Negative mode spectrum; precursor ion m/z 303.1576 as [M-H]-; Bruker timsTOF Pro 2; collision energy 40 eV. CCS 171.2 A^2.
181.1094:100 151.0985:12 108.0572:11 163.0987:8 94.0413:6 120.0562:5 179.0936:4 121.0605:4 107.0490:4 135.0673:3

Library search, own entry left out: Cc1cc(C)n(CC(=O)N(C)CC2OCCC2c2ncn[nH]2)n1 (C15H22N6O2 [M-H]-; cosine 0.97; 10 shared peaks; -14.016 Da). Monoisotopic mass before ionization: 304.1648. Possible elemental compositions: C14H20N6O2 (+0.3 ppm), C13H24F4O3 (-4.2 ppm), C9H20F4N6O (+4.6 ppm), C16H26F2OS (-7.8 ppm), C14H25FN2O2S (+9.2 ppm); 23 CHNOPSFCl formulas within 10 ppm. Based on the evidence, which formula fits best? C14H20N6O2. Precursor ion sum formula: C14H19N6O2-. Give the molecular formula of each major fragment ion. 181.1094 C8H13N4O-, 179.0936 C8H11N4O-, 163.0987 C8H11N4-, 151.0985 C7H11N4-, 135.0673 C6H7N4-, 120.0562 C6H6N3-, 108.0572 C5H6N3-, 94.0413 C4H4N3-. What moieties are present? amide; pyrazole. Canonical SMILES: Cc1ccnn1CC(=O)N(C)CC1OCCC1c1ncn[nH]1.
